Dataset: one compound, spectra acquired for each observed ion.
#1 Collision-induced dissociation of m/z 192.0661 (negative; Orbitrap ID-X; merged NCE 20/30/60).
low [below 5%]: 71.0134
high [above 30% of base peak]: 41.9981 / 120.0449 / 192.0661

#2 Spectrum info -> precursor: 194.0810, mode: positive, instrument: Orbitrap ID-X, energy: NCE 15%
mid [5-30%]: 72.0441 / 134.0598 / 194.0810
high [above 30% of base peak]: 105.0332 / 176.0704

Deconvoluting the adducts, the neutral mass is 193.0734 from 192.0661 as [M-H]-, 193.0737 from 194.0810 as [M+H]+.
{"formula": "C10H11NO3", "fragments": "from the [M-H]- precursor, 120.0449 C7H6NO-; 41.9981 CNO-", "name": "Betamipron", "smiles": "C(CNC(=O)c1ccccc1)C(=O)O"}
